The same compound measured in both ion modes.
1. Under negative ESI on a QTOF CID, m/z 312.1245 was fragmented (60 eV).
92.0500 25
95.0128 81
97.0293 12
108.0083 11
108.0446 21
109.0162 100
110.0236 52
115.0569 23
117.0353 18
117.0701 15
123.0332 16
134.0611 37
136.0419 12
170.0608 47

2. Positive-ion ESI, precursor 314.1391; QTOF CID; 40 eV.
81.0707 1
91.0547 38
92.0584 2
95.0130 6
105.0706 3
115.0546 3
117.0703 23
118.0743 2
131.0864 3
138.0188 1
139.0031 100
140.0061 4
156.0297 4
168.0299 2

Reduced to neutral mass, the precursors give 313.1318 from 312.1245 as [M-H]-; 313.1318 from 314.1391 as [M+H]+.
formula: C18H19NO4
fragments: from the [M-H]- precursor, 170.0608 C11H8NO-, 134.0611 C8H8NO-, 110.0236 C5H4NO2-, 109.0162 C5H3NO2-, 95.0128 C5H3O2-
smiles: O=C(O)c1ccc(C(=O)N2CCCC2CCc2ccccc2)o1
